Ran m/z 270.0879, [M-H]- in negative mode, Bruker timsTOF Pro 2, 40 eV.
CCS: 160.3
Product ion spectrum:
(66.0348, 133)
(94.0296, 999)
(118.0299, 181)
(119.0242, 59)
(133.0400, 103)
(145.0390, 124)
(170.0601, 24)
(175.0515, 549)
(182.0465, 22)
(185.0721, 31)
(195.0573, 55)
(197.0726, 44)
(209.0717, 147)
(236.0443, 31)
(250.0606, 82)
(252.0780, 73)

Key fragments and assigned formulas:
252.0780 C14H10N3O2-, 175.0515 C9H7N2O2-, 145.0390 C8H5N2O-, 133.0400 C7H5N2O-, 119.0242 C6H3N2O-, 118.0299 C7H4NO-, 94.0296 C5H4NO-, 66.0348 C4H4N-
Which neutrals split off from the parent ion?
H2O (water) to 252.0780
What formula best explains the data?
C14H13N3O3
What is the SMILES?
CNC(=O)c1ccccc1NC(=O)c1cc[nH]c(=O)c1
